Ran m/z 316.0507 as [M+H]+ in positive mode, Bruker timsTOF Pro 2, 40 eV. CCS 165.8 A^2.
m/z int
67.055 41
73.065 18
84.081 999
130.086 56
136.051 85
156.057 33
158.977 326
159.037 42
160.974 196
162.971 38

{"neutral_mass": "315.0429", "candidate_formulas": "C14H15Cl2NO3 (+1.7 ppm), C13H15ClNO4P (+2.2 ppm), C12H11ClF5NO (-4.8 ppm), C9H13Cl2F2N5O (-9.8 ppm); 70 CHNOPSFCl formulas within 10 ppm", "formula": "C14H15Cl2NO3", "smiles": "O=C(Cc1ccc(Cl)c(Cl)c1)NC1(C(=O)O)CCCC1"}
